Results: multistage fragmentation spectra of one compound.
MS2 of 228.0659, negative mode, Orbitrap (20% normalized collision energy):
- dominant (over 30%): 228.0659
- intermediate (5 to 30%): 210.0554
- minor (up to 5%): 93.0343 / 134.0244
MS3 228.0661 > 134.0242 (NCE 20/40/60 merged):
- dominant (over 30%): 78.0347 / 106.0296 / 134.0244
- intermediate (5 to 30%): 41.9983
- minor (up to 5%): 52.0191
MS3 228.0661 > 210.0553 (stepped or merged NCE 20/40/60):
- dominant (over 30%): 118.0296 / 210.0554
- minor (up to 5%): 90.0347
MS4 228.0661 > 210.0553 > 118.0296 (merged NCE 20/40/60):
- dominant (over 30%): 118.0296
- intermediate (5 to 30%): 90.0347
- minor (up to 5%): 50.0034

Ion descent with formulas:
C13H10NO3- -(C6H6O)-> C7H4NO2-
C13H10NO3- -(H2O)-> C13H8NO2- -(C6H4O)-> C7H4NO-
State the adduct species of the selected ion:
[M-H]-
What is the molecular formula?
C13H11NO3
SMILES:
O=C(Nc1ccc(O)cc1)c1ccccc1O
What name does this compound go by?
osalmid
